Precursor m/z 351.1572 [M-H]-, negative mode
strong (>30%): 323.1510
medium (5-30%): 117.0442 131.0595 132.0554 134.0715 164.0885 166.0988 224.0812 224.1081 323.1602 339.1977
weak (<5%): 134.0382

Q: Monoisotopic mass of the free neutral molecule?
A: 352.1648
Q: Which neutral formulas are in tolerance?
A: C14H25FN2O7 (-0.3 ppm), C18H20N6O2 (-0.8 ppm), C16H27F2O4P (+8.4 ppm); 55 CHNOPSFCl formulas within 10 ppm
Q: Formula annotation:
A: C18H20N6O2
Q: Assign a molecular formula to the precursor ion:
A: C18H19N6O2-
Q: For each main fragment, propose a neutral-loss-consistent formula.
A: 323.1602 C17H19N6O-; 224.0812 C13H10N3O-; 166.0988 C8H12N3O-
Q: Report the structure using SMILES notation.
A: COC1CC(c2ncc[nH]2)N(C(=O)c2cn(-c3ccccc3C)nn2)C1
Q: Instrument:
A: Bruker timsTOF Pro 2
Q: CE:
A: 20/40 eV combined
Q: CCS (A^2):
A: 185.5
